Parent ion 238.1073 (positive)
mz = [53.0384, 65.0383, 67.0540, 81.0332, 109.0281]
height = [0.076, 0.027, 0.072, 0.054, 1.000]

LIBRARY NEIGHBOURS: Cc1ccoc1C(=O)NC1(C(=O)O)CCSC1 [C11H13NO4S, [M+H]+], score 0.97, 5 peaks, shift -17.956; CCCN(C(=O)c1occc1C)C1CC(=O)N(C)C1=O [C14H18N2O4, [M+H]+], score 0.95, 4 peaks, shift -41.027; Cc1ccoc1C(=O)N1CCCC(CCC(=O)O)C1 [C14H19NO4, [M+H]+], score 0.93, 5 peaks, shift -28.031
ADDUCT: [M+H]+
FORMULA: C12H15NO4
FRAGMENTS: 109.0281 C6H5O2+; 81.0332 C5H5O+; 67.0540 C5H7+; 53.0384 C4H5+
GROUPS: carboxylic acid, amide, furan
SMILES: Cc1ccoc1C(=O)NC1CCC(C(=O)O)C1
INSTRUMENT: Orbitrap ID-X
COLLISION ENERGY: 60% (normalized)
